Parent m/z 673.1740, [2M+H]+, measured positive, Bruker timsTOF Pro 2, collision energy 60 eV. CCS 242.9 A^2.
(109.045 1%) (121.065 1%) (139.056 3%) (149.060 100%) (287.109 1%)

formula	C17H17FO4S
fragments	139.056 C8H8FO+
smiles	COc1ccc(F)cc1CS(=O)Cc1cccc2c1OCCO2
name	5-{[(5-fluoro-2-methoxyphenyl)methanesulfinyl]methyl}-2,3-dihydro-1,4-benzodioxine
